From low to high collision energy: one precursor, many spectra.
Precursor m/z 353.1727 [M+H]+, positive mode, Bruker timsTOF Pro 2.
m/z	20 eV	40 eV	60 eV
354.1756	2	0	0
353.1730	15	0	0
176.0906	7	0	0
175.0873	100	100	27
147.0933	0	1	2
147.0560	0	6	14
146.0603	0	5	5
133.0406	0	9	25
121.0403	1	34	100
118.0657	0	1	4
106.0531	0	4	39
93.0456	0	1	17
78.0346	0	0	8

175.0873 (C10H11N2O+) rules the low-energy spectrum, and 121.0403 (C6H5N2O+) rules the high-energy one.
Give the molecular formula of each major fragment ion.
175.0873 C10H11N2O+, 147.0560 C8H7N2O+, 133.0406 C7H5N2O+, 121.0403 C6H5N2O+, 106.0531 C6H6N2+, 93.0456 C5H5N2+
Chemical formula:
C18H20N6O2
Compound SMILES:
O=C(NCCc1nnc(-c2ccco2)[nH]1)c1ccc(NCC2CC2)nc1
